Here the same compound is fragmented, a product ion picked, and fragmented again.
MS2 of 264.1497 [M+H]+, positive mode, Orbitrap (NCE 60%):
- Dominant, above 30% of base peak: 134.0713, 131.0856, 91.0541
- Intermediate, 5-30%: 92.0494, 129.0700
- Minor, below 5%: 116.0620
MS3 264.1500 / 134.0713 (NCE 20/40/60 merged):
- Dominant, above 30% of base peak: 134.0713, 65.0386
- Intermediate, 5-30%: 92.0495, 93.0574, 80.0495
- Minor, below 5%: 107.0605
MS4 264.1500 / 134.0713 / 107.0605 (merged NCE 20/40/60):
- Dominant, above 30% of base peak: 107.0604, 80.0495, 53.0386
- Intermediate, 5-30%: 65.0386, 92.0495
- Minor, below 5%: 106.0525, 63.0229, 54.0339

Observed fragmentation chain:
C17H18N3+, minus C10H10 gives C7H8N3+, minus CHN gives C6H7N2+
- what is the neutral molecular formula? C17H17N3
- Structural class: Tetralins
- Structure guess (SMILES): c1ccc2c(c1)CCCC2Nc1nc2ccccc2[nH]1
